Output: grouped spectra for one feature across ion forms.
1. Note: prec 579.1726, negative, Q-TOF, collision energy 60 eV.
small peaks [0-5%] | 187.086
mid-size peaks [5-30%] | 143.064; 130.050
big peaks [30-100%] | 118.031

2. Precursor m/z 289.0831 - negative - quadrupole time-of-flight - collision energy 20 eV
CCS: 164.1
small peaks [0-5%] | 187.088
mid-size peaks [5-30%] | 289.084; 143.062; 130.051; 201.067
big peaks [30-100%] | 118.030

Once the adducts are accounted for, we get 290.0899 from 579.1726 as [2M-H]-; 290.0904 from 289.0831 as [M-H]-.
Question: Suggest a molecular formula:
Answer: C14H14N2O5
Question: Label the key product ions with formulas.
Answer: from the [2M-H]- precursor, 130.050 C5H8NO3-, 118.031 C7H4NO-
Question: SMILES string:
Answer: N#Cc1ccc(OCC(=O)N2CCOC(C(=O)O)C2)cc1
